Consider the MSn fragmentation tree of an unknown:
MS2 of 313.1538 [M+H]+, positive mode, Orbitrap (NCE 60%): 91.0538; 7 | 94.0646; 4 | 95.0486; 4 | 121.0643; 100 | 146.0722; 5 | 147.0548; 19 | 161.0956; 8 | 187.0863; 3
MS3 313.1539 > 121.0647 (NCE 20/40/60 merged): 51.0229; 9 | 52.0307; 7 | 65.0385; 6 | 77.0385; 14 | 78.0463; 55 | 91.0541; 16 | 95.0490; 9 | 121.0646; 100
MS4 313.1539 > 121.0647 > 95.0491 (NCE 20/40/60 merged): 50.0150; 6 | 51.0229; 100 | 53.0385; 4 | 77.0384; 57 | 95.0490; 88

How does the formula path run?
C18H21N2O3+ -(C10H12N2O2)-> C8H9O+ -(C2H2)-> C6H7O+
Suggest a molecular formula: C18H20N2O3. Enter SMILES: COc1ccc(CC(C)(O)CNc2nc3ccccc3o2)cc1.
